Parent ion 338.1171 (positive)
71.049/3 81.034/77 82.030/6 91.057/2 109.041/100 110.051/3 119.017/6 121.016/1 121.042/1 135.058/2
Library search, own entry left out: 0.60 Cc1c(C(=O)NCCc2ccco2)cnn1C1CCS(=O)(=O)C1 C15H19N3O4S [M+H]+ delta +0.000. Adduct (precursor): [M+H]+. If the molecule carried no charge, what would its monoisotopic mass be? 337.1096. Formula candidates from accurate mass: C15H19N3O4S (+0.6 ppm), C7H19Cl2F2N9 (-3.1 ppm), C13H18F3N3O2S (+7.8 ppm); 67 CHNOPSFCl formulas within 10 ppm. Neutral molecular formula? C15H19N3O4S. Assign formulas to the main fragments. 119.017 C4H7O2S+, 109.041 C5H5N2O+, 81.034 C5H5O+. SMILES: Cc1c(C(=O)N(C)Cc2ccoc2)cnn1C1CCS(=O)(=O)C1. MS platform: Bruker timsTOF Pro 2. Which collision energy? 60 eV. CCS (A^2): 179.0.
